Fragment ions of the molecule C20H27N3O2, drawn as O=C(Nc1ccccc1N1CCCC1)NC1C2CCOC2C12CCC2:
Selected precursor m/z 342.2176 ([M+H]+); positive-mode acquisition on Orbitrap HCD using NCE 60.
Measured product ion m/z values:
strong (>30%): 119.0602 147.0551
medium (5-30%): 55.0541 121.0759 135.0551 161.1072 163.1229 189.1022
weak (<5%): 67.0541 72.0808 79.0540 91.0541 94.0650 107.0602 108.0681 146.0962
